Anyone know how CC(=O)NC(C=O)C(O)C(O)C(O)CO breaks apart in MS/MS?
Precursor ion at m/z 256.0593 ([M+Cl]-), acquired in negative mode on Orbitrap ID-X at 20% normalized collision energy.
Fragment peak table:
over 30%: 100.040 [C4H6NO2-]	101.024 [C4H5O3-]	119.034 [C4H7O4-]	256.058. 5 to 30%: 59.013 [C2H3O2-]	89.024 [C3H5O3-]	160.061 [C6H10NO4-].
